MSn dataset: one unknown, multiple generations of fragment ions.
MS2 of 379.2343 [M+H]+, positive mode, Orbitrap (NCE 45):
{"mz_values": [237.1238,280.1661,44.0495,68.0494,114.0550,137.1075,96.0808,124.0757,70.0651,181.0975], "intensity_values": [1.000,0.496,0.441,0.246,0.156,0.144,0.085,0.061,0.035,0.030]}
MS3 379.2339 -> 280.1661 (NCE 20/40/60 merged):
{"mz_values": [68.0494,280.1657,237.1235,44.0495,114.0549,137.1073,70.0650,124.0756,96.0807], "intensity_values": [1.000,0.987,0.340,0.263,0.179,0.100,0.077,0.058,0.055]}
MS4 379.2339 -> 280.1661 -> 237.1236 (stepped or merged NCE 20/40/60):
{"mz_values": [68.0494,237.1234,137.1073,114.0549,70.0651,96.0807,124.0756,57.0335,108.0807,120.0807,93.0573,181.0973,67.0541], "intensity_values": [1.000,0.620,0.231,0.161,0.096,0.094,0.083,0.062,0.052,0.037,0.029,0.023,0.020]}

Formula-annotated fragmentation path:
C19H31N4O4+ -(C5H9NO)-> C14H22N3O3+ -(C2H5N)-> C12H17N2O3+
FORMULA	C19H30N4O4
SMILES	CCC(=O)N1CC2OC(=O)N(C3CCN(CC(=O)N(C)C4CC4)CC3)C2C1
